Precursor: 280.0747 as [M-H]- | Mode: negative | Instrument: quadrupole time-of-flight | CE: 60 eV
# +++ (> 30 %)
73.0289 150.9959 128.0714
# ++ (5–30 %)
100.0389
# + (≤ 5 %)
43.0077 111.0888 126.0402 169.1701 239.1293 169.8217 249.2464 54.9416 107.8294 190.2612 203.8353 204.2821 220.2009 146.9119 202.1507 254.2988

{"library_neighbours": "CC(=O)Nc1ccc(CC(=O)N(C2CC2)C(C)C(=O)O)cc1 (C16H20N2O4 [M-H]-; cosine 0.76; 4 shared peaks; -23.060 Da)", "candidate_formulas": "C14H16ClNO3 (+0.4 ppm), C7H15F4N3O2S (-0.5 ppm), C9H16ClF4NO2 (+5.0 ppm); 32 CHNOPSFCl formulas within 10 ppm", "formula": "C14H16ClNO3", "fragments": "150.9959 C8H4ClO-, 128.0714 C6H10NO2-, 73.0289 C3H5O2-", "rdbe": "7", "smiles": "CC(C(=O)O)N(C(=O)Cc1ccc(Cl)cc1)C1CC1"}
